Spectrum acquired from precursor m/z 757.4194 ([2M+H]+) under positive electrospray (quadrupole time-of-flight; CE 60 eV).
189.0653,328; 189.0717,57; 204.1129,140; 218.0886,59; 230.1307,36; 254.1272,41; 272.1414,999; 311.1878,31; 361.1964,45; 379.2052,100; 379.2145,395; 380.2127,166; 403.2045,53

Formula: C22H26N4O2
Fragments: 379.2145 C22H27N4O2+, 311.1878 C18H23N4O+, 254.1272 C15H16N3O+, 230.1307 C13H16N3O+, 204.1129 C11H14N3O+, 189.0653 C10H9N2O2+
Rdbe: 12
Smiles: Cc1cccc(NC2CCN(C(=O)c3ccnc(NC(=O)C4CC4)c3)CC2)c1
Name: N-(4-{4-[(3-methylphenyl)amino]piperidine-1-carbonyl}pyridin-2-yl)cyclopropanecarboxamide
